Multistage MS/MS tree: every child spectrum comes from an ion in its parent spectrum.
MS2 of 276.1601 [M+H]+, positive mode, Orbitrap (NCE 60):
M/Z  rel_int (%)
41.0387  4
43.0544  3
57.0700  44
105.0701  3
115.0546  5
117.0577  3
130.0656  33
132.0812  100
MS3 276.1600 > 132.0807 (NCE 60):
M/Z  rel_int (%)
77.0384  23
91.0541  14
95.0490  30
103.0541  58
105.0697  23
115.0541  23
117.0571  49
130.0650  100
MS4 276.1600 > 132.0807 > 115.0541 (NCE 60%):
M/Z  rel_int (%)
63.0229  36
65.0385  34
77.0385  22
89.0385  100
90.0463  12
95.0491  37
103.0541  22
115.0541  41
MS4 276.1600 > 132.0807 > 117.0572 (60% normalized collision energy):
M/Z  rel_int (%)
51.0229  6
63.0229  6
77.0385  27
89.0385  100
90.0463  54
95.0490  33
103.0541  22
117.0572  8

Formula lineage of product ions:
C16H22NO3+ -(C7H12O3)-> C9H10N+ -(H3N)-> C9H7+
C16H22NO3+ -(C7H12O3)-> C9H10N+ -(CH3)-> C8H7N+
Formula: C16H21NO3
Smiles: CC(C)(C)CC(=O)N1Cc2ccccc2CC1C(=O)O
